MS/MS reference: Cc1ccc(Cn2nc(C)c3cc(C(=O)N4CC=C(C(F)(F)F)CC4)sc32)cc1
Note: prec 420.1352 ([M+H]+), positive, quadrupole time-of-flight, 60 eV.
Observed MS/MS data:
[77.0389:12] = C6H5+
[79.0546:13] = C6H7+
[103.0547:9] = C8H7+
[105.0703:100] = C8H9+
[165.0124:2] = C7H5N2OS+
Ion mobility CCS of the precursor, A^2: 205.4
